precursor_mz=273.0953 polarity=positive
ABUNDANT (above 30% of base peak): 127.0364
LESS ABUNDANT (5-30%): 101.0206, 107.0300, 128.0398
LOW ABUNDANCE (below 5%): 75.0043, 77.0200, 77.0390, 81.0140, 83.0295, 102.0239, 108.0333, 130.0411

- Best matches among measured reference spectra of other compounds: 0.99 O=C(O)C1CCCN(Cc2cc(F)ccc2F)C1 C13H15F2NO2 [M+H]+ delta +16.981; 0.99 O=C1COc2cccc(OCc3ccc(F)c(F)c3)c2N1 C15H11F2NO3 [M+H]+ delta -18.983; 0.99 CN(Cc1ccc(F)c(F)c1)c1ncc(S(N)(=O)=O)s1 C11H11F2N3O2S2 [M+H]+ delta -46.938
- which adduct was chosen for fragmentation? [M+H]+
- Monoisotopic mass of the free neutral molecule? 272.0874
- Candidate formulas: C11H19F3S2 (0.0 ppm), C14H10F2N4 (+2.5 ppm), C10H15F3O5 (+3.2 ppm), C12H16O7 (-5.8 ppm), C8H12F4N4O2 (-5.9 ppm); 32 CHNOPSFCl formulas within 10 ppm
- Formula: C14H10F2N4
- Which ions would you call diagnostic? 77.0390 = phenyl
- Proposed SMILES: Fc1ccc(CNc2ccc3nccnc3n2)c(F)c1
- MS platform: Bruker timsTOF Pro 2
- CE: 60 eV
- CCS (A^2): 156.6
